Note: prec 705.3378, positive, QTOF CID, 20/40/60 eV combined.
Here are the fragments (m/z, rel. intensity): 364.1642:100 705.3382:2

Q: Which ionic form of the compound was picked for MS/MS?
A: [2M+Na]+
Q: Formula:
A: C19H23N3O3
